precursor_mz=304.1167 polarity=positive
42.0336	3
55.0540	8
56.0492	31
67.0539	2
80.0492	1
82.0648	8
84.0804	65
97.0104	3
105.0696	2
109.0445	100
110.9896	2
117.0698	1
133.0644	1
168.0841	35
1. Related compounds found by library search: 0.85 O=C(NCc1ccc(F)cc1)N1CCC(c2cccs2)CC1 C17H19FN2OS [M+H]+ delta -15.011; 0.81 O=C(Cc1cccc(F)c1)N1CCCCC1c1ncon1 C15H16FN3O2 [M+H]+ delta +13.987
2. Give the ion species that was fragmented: [M+H]+
3. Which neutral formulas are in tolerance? C11H17F4NO4 (+0.2 ppm), C17H18FNOS (+0.4 ppm), C12H13F4N5 (-4.2 ppm); 19 CHNOPSFCl formulas within 5 ppm
4. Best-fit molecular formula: C17H18FNOS
5. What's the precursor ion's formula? C17H19FNOS+
6. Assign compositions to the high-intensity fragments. 168.0841 C9H14NS+; 109.0445 C7H6F+; 84.0804 C5H10N+
7. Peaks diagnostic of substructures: 109.0445 = fluorobenzyl; 84.0804 = tetrahydropyridinium (piperidine type)
8. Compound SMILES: O=C(Cc1ccc(F)cc1)N1CCC(c2ccsc2)CC1
9. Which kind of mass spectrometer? Orbitrap ID-X
10. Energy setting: 60% (normalized)
